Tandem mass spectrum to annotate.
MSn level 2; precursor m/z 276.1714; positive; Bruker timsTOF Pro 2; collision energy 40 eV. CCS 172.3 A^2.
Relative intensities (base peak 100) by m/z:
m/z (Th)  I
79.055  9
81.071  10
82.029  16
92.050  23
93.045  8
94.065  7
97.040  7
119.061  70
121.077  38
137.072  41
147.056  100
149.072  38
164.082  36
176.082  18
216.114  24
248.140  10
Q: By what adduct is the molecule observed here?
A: [M+H]+
Q: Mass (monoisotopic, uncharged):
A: 275.1634
Q: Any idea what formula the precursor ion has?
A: C15H22N3O2+
Q: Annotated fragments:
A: 147.056 C8H7N2O+, 121.077 C7H9N2+, 119.061 C7H7N2+
Q: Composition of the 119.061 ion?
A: C7H7N2+
Q: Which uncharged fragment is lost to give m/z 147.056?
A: C7H15NO
Q: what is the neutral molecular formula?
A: C15H21N3O2
Q: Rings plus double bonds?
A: 7
Q: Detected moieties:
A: amide, methoxy, pyrimidine
Q: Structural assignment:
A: COCC1(CNC(=O)c2cnc(C3CC3)nc2)CCC1
